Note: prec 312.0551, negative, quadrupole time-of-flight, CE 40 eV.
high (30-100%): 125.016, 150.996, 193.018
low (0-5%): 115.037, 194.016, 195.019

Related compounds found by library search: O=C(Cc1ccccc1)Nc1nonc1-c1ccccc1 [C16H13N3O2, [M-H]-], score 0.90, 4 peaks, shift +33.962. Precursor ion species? [M-H]-. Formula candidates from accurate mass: C7H14F3NO9 (+1.0 ppm), C16H12ClN3O2 (+1.8 ppm), C10H16FNO7S (-2.5 ppm), C13H16ClN3O2S (-8.9 ppm); 65 CHNOPSFCl formulas within 10 ppm. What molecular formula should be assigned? C16H12ClN3O2. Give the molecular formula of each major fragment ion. 150.996 C8H4ClO-; 125.016 C7H6Cl-. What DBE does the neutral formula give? 12. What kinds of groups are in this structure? amide; benzene ring; aryl chloride. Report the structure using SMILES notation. Clc1ccc(CC(=O)Nc2nonc2-c2ccccc2)cc1.
